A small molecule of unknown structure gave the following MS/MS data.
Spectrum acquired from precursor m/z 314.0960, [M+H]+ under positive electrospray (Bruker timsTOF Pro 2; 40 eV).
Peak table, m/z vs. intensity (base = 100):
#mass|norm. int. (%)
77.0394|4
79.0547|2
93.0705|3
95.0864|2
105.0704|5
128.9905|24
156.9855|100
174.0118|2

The [M+H]+ assignment implies a neutral mass of 314.0960 - 1.0073 = 313.0887 Da.
Mass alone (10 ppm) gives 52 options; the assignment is C15H17ClFNO3, error +2.0 ppm, RDBE 7.
Product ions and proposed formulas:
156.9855 C7H3ClFO+, loss of C8H15NO2
128.9905 C6H3ClF+, loss of C9H15NO3
105.0704 C8H9+, loss of C7H9ClFNO3
Here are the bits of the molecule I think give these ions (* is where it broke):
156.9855 *C(=O)c1ccc(Cl)c(F)c1
128.9905 *c1ccc(Cl)c(F)c1
Our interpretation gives 4-chloro-3-fluoro-N-[(1R,3R)-3-hydroxy-7-oxaspiro[3.5]nonan-1-yl]benzamide (C15H17ClFNO3): O=C(NC1CC(O)C12CCOCC2)c1ccc(Cl)c(F)c1
Positional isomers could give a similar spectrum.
